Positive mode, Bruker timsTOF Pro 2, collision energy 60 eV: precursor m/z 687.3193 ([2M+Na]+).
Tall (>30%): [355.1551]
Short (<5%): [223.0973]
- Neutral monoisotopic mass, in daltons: 332.1649
- So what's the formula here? C17H21FN4O2
- Write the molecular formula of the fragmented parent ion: C34H42F2N8NaO4+
